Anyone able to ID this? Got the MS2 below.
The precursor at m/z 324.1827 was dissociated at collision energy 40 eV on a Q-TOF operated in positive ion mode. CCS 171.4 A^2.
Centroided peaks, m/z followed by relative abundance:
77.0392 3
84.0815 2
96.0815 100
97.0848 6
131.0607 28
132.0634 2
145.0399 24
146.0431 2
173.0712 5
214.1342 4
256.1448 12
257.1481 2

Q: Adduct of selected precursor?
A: [M+H]+
Q: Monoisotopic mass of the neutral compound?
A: 323.1746
Q: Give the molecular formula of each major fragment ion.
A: 256.1448 C15H18N3O+, 214.1342 C13H16N3+, 173.0712 C10H9N2O+, 145.0399 C8H5N2O+, 131.0607 C8H7N2+, 96.0815 C6H10N+, 77.0392 C6H5+
Q: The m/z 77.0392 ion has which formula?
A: C6H5+
Q: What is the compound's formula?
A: C18H21N5O
Q: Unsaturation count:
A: 11
Q: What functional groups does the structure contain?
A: tertiary amine; benzene ring; piperidine; imidazole
Q: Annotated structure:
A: c1ccc(-c2noc(CCN3CCCC(n4ccnc4)C3)n2)cc1
Q: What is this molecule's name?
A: 3-(1H-imidazol-1-yl)-1-[2-(3-phenyl-1,2,4-oxadiazol-5-yl)ethyl]piperidine
